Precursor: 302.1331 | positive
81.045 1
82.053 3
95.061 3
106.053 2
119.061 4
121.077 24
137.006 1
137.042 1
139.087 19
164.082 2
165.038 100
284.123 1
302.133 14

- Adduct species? [M+H]+
- What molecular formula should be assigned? C16H19N3OS
- Peak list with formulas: 165.038 C9H9OS+, 121.077 C7H9N2+, 119.061 C7H7N2+
- Molecular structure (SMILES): O=C(NC1CCc2nccn2C1)c1cc2c(s1)CCCC2
- MS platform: Bruker timsTOF Pro 2
- Collision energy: 40 eV
- Collision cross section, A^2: 176.1
